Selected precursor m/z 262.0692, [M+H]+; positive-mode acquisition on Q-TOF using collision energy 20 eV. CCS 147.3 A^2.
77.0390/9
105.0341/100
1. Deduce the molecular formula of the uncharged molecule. C11H10F3NO3
2. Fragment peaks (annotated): 105.0341 C7H5O+, 77.0390 C6H5+
3. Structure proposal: O=C(O)CC(NC(=O)c1ccccc1)C(F)(F)F
